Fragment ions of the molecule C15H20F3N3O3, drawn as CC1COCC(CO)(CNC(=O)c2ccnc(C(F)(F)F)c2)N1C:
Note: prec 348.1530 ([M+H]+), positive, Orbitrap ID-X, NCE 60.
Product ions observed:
m/z = 72.0804, 140.1068, 174.0161, 82.0648, 57.0570, 84.0804, 146.0210, 44.0493
Intensity = 100, 37, 32, 29, 28, 17, 16, 14
assignment = C4H10N+, C8H14NO+, C7H3F3NO+, C5H8N+, C3H7N+, C5H10N+, C6H3F3N+, C2H6N+
